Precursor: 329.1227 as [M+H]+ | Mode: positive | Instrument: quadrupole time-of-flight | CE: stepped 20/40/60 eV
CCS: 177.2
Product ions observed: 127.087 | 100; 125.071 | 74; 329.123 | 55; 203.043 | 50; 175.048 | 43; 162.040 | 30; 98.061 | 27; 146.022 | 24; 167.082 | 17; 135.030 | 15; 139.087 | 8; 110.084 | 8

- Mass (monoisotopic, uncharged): 328.1147
- Which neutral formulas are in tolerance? C14H15F3N4O2 (+2.2 ppm), C16H21FO4S (+2.9 ppm), C11H19ClF6N2 (+4.0 ppm); 59 CHNOPSFCl formulas within 10 ppm
- Neutral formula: C14H15F3N4O2
- Proposed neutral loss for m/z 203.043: C6H10N2O
- 2D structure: Cc1nn(C)c(C)c1OCC(=O)Nc1cc(C(F)(F)F)ccn1
